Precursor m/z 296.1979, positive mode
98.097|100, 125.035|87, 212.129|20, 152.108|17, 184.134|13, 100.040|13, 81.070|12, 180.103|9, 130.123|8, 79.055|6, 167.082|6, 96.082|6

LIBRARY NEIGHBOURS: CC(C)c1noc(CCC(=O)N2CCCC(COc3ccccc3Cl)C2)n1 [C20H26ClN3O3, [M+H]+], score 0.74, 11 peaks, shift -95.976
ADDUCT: [M+H]+
CANDIDATE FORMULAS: C12H26FN3O4 (-0.4 ppm), C8H25N9OS (+1.2 ppm), C15H25N3O3 (+3.5 ppm), C10H26ClN7O (+6.4 ppm), C10H23F2N7O (-8.8 ppm); 14 CHNOPSFCl formulas within 10 ppm
FORMULA: C15H25N3O3
PRECURSOR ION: C15H26N3O3+
FRAGMENTS: 184.134 C10H18NO2+, 152.108 C9H14NO+, 130.123 C7H16NO+, 125.035 C5H5N2O2+, 100.040 C4H6NO2+, 98.097 C6H12N+, 81.070 C6H9+, 79.055 C6H7+
SMILES: COC1CN(C(=O)CCc2nc(C(C)C)no2)CCC1C
INSTRUMENT: Bruker timsTOF Pro 2
COLLISION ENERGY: 40 eV
